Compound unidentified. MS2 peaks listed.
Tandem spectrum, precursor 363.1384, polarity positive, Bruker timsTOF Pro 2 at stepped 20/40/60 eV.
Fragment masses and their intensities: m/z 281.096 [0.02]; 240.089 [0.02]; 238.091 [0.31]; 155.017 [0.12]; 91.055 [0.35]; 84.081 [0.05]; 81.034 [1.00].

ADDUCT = [M+H]+
FORMULA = C18H22N2O4S
SMILES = Cc1ccc(S(=O)(=O)N2CCCCC2C(=O)NCc2ccco2)cc1
